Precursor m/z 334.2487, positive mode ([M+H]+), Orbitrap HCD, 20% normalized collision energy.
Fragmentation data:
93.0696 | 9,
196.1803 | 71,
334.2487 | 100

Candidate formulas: C19H31N3O2 (-0.6 ppm), C12H31N9S (-2.7 ppm), C16H32FN3O3 (-4.0 ppm); 5 CHNOPSFCl formulas within 5 ppm
What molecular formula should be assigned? C19H31N3O2
Main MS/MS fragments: 196.1803 C11H22N3+; 93.0696 C7H9+
Output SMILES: CC(C)CCn1ncc(NC(=O)C2CC23CCOCC3)c1C(C)C
